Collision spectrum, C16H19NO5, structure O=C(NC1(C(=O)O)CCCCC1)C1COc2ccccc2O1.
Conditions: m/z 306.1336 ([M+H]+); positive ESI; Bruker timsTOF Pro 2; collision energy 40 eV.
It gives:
135.0447	100	C8H7O2+
98.0970	66	C6H12N+
107.0496	14	C7H7O+
81.0705	7	C6H9+
79.0544	4	C6H7+
77.0389	3	C6H5+
CCS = 162.4
